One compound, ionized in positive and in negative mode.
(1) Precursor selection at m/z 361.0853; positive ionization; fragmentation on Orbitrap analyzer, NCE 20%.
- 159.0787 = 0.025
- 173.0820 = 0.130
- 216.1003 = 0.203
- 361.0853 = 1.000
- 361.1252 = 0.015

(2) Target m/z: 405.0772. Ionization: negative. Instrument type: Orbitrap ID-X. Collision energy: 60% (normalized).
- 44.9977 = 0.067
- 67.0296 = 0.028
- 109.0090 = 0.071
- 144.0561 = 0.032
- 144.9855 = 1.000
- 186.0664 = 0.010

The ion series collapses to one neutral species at 360.0780 from 361.0853 as [M+H]+, 360.0790 from 405.0772 as [M+HCOO]-.
{"formula": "C17H14ClFN4O2", "fragments": "from the [M+HCOO]- precursor, 144.0561 C8H6N3-, 109.0090 C6H2FO-", "smiles": "C(Oc1ccc(F)cc1Cl)C(=O)NCc1ccc(-n2ccnc2)nc1"}
